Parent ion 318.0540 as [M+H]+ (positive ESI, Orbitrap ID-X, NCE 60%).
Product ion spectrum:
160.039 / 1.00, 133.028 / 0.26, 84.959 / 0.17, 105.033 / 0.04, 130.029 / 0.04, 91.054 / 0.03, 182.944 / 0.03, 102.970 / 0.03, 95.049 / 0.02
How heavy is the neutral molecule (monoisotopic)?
317.0470
Annotated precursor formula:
C14H12N3O4S+
Can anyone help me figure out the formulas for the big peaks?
160.039 C9H6NO2+, 133.028 C8H5O2+, 105.033 C7H5O+
Fragment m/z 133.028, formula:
C8H5O2+
The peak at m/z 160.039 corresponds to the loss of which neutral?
C5H6N2O2S
Diagnostic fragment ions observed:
105.033 = benzoyl
Formula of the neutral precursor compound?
C14H11N3O4S
Ring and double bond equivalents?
11
Functional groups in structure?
imide, thioether, benzene ring, pyrimidine
Give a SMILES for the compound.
C1(=O)c2ccccc2C(=O)N1CSCc1cc(=O)[nH]c(=O)[nH]1
Compound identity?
2-({[(2,6-dioxo-1,2,3,6-tetrahydro-4-pyrimidinyl)methyl]sulfanyl}methyl)-1H-isoindole-1,3(2H)-dione
